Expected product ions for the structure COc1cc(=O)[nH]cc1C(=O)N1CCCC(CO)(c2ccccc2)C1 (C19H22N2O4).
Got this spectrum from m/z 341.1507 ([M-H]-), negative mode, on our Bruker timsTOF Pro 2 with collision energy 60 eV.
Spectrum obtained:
mz = [136.003,124.040,122.024,109.017,94.031,81.023];
intensity = [3,2,3,6,100,6];
annotation = ["C6H2NO3-","C6H6NO2-","C6H4NO2-","C5H3NO2-","C5H4NO-","C4H3NO-"]
Collision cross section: 188.0
